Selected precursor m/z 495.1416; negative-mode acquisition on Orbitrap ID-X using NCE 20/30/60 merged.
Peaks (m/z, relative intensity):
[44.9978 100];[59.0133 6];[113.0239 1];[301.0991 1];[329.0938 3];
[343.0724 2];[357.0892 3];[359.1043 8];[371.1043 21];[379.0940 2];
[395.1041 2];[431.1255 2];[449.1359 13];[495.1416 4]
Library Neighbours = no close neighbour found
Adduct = [M+HCOO]-
Neutral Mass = 450.1445
Candidate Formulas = C13H27FN4O10S (+0.5 ppm), C17H19F5N6O3 (-1.1 ppm), C23H27ClO7 (-2.5 ppm), C20H26F3O6P (+3.3 ppm), C25H20F6O (+3.5 ppm); 140 CHNOPSFCl formulas within 5 ppm
Formula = C23H27ClO7
Precursor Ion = C24H28ClO9-
Class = Carbohydrates and carbohydrate conjugates
Smiles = OCC1OC(c2ccc(Cl)c(Cc3ccc(OC4CCOC4)cc3)c2)C(O)C(O)C1O
Name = Empagliflozin
